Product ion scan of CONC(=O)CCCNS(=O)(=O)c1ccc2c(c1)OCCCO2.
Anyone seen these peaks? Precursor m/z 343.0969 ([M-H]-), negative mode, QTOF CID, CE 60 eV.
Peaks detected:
63.963 (Intensität 0.165)
77.966 (Intensität 0.226)
79.982 (Intensität 0.827)
93.035 (Intensität 0.278)
94.030 (Intensität 0.141)
95.014 (Intensität 0.365)
108.022 (Intensität 0.257)
120.046 (Intensität 0.121)
121.029 (Intensität 0.186)
123.032 (Intensität 0.203)
134.061 (Intensität 0.169)
149.061 (Intensität 1.000)
172.008 (Intensität 0.122)
198.023 (Intensität 0.156)
213.024 (Intensität 0.286)
228.033 (Intensität 0.281)
